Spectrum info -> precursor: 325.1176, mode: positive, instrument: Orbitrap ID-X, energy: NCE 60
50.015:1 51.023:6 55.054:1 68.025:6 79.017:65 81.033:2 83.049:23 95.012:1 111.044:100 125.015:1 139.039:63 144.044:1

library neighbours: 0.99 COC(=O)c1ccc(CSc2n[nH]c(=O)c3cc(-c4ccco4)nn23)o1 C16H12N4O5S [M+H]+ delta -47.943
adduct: [M+H]+
candidate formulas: C13H17ClN6O2 (+0.5 ppm), C13H16F4N2O3 (+1.9 ppm), C18H16N2O4 (-2.1 ppm), C11H21F4O4P (-3.2 ppm), C12H21ClF4O3 (-3.7 ppm); 31 CHNOPSFCl formulas within 5 ppm
formula: C18H16N2O4
groups: ester; methoxy; benzene ring; furan; pyrimidine
smiles: COC(=O)c1ccc(Cn2cnc(-c3ccc(C)cc3)cc2=O)o1
